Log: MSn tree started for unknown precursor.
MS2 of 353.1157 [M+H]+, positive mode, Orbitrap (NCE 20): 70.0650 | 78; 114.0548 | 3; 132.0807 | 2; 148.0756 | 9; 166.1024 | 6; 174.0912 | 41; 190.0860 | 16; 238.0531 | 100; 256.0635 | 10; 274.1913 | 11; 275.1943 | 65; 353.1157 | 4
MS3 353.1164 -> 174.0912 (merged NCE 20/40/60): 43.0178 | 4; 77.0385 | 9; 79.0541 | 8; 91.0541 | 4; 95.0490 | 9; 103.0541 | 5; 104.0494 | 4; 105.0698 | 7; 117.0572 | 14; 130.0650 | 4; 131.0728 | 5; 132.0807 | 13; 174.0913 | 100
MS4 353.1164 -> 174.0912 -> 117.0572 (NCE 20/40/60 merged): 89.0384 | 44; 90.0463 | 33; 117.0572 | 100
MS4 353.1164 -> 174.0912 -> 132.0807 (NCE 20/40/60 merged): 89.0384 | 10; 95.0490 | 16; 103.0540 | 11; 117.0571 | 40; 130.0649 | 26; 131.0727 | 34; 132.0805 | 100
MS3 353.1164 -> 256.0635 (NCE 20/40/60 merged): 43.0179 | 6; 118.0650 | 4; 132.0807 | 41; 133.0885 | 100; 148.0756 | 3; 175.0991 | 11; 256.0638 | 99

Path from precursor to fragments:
C16H21N2O5S+ -(C5H9NO4S)-> C11H12NO+ -(C3H5O)-> C8H7N+
C16H21N2O5S+ -(C5H9NO4S)-> C11H12NO+ -(C2H2O)-> C9H10N+
C16H21N2O5S+ -(C5H7NO)-> C11H14NO4S+
Question: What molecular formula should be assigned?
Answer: C16H20N2O5S
Question: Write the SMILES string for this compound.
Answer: C=CCN(CC(=O)O)S(=O)(=O)c1ccc2c(c1)CCCN2C(C)=O
